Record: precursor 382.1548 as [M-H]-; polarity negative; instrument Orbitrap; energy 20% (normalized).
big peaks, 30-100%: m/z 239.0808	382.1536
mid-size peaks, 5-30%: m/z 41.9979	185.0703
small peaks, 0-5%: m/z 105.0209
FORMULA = C24H21N3O2
CLASS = Indoles
SMILES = O=C(NCCc1c[nH]c2ccccc12)c1cc2occc2n1Cc1ccccc1
